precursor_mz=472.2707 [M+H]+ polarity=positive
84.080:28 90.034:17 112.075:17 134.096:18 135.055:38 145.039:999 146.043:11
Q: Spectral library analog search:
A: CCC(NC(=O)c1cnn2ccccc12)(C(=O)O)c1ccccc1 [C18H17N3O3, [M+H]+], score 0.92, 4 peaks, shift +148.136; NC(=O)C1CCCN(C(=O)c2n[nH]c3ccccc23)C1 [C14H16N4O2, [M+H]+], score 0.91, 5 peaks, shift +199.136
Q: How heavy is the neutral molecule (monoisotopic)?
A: 471.2634
Q: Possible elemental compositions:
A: C28H33N5O2 (0.0 ppm), C25H37ClF3N3 (+1.3 ppm), C20H37F4N5OS (-4.4 ppm); 49 CHNOPSFCl formulas within 5 ppm
Q: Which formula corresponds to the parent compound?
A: C28H33N5O2
Q: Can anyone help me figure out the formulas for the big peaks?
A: 145.039 C8H5N2O+; 135.055 C7H7N2O+
Q: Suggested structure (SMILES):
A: CC1Cc2ccccc2N1C1CCN(C(=O)C2CCCN(C(=O)c3ccc4[nH]ncc4c3)C2)CC1
Q: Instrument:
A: Orbitrap ID-X
Q: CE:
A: NCE 60%
